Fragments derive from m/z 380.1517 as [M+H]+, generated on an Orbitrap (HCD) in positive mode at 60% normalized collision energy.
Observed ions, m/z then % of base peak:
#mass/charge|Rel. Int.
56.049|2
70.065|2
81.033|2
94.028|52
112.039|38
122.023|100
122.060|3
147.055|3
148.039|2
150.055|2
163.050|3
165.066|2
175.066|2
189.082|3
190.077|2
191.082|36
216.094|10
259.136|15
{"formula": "C20H18FN5O2", "smiles": "c1(F)c(-c2ccccc2)ncnc1N1CCN(C(=O)c2cncc(O)c2)CC1"}
